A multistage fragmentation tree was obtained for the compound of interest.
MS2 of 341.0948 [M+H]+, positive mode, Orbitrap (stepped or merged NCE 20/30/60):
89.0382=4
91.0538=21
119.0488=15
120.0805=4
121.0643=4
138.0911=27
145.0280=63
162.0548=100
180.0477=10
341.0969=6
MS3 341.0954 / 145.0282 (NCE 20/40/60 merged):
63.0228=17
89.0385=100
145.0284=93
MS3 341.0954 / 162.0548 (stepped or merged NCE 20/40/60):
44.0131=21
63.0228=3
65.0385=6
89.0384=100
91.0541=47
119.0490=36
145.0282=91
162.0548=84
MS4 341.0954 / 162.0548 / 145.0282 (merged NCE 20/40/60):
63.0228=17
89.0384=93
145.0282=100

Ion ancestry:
C18H17N2O3S+, minus C9H12N2OS gives C9H5O2+
C18H17N2O3S+, minus C9H9NOS gives C9H8NO2+, minus H3N gives C9H5O2+
{"formula": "C18H16N2O3S", "smiles": "O=C(NC(=S)Nc1cc(C)c(C)cc1O)c1cc2ccccc2o1", "name": "N-[(2-hydroxy-4,5-dimethylphenyl)carbamothioyl]-1-benzofuran-2-carboxamide"}
